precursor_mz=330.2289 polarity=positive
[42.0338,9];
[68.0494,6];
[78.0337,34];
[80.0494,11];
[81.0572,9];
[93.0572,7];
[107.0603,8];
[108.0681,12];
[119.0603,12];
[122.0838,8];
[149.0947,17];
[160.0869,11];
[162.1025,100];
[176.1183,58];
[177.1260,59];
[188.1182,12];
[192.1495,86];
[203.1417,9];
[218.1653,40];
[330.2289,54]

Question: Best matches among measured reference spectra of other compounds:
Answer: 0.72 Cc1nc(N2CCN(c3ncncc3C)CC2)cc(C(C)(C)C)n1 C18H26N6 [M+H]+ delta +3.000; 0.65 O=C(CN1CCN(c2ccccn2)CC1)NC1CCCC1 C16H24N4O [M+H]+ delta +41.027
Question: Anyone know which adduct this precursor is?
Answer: [M+H]+
Question: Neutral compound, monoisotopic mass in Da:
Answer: 329.2216
Question: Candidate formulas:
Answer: C18H27N5O (+0.2 ppm), C13H27F4N5 (+4.1 ppm), C16H32N3O2P (-4.8 ppm); 7 CHNOPSFCl formulas within 5 ppm
Question: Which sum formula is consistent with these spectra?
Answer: C18H27N5O
Question: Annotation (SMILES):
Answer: CC(C)(C)c1cc(N2CCN(Cc3coc(C)n3)CC2)nc(C)n1
Question: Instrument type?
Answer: Orbitrap ID-X, MSn scans merged into one pseudo-MS2
Question: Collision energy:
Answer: NCE 20/40/45/60 merged
